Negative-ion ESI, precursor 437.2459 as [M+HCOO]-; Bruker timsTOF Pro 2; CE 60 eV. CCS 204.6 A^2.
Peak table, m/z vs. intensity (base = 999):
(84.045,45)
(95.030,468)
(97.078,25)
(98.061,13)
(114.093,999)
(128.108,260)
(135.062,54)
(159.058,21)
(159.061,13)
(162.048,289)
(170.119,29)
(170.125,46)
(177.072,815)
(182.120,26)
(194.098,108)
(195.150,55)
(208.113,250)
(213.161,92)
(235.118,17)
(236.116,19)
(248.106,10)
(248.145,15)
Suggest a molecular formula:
C22H33FN2O3
What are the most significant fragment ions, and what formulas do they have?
213.161 C11H21N2O2-, 195.150 C11H19N2O-, 177.072 C11H10FO-, 162.048 C10H7FO-, 135.062 C9H8F-, 128.108 C7H14NO-, 114.093 C6H12NO-, 95.030 C6H4F-
Canonical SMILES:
CC(C)CCC(=O)NCC1(O)CCN(C(=O)CC(C)(C)c2ccc(F)cc2)C1
